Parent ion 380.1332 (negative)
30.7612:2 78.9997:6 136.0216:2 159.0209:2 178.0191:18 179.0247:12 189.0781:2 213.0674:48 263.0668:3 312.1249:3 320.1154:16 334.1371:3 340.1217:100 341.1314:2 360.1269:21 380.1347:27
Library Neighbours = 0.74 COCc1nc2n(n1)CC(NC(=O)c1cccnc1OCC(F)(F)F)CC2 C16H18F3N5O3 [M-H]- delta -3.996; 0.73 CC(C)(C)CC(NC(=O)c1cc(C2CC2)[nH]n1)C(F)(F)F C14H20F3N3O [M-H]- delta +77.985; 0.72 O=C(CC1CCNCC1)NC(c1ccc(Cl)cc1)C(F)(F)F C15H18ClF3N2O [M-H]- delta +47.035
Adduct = [M-H]-
Candidate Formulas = C17H18F3N5O2 (-2.1 ppm), C11H23ClF3N5O4 (+3.7 ppm), C20H22F3NOS (+8.0 ppm), C10H20F5N7OS (+9.1 ppm), C11H21ClFN9O3 (-9.2 ppm); 98 CHNOPSFCl formulas within 10 ppm
Formula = C17H18F3N5O2
Fragments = 360.1269 C17H16F2N5O2-, 340.1217 C17H15FN5O2-, 320.1154 C17H14N5O2-, 213.0674 C12H9N2O2-, 78.9997 C2HF2O-
Smiles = O=C(NC1CCN(c2cccnn2)CC1)c1cccnc1OCC(F)(F)F
Name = N-[1-(pyridazin-3-yl)piperidin-4-yl]-2-(2,2,2-trifluoroethoxy)pyridine-3-carboxamide
Instrument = Bruker timsTOF Pro 2
Collision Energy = 20 eV
Ccs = 188.7
